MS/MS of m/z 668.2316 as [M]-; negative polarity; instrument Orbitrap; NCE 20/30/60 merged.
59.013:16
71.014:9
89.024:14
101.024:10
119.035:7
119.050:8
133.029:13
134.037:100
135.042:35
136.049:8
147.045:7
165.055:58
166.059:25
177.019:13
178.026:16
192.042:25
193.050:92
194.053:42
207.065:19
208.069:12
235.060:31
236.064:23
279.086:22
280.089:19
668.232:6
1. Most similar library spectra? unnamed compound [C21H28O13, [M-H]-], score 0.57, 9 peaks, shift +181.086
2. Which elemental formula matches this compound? C31H40O16
3. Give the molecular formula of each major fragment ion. 235.060 C12H11O5-, 193.050 C10H9O4-, 192.042 C10H8O4-, 165.055 C9H9O3-, 134.037 C8H6O2-
4. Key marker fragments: 59.013 = acetate or sugar cross-ring ion
5. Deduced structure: COc1ccc(C=CC(=O)OC2C(C)OC(OC3C=C(CO)C4C(OC5OC(CO)C(O)C(O)C5O)OC=CC34)C(O)C2O)cc1O
6. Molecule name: Scropheanoside I
